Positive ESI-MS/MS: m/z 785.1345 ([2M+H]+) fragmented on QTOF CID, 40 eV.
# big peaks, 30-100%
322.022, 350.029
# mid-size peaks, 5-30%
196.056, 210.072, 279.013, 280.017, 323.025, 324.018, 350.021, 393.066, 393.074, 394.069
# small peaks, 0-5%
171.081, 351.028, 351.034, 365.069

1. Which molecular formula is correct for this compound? C16H14ClFN6OS
2. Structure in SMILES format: CN1CCc2nc(NC(=O)c3cn(-c4cccc(Cl)c4F)nn3)sc2C1
